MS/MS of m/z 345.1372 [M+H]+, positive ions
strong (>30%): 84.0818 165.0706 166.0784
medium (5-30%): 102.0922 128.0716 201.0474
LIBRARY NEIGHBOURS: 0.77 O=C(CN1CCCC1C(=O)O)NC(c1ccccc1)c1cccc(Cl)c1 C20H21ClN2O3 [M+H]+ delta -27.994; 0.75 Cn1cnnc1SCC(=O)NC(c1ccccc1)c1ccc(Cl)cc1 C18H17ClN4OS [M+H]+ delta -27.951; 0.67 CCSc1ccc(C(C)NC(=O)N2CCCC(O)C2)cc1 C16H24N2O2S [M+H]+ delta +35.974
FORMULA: C19H21ClN2O2
FRAGMENTS: 201.0474 C13H10Cl+; 166.0784 C13H10+; 165.0706 C13H9+; 128.0716 C6H10NO2+; 102.0922 C5H12NO+; 84.0818 C5H10N+
GROUPS: alcohol, urea, benzene ring, piperidine, aryl chloride
SMILES: O=C(NCc1ccccc1-c1ccc(Cl)cc1)N1CCC(O)CC1
INSTRUMENT: Bruker timsTOF Pro 2
COLLISION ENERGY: 40 eV
CCS: 177.0
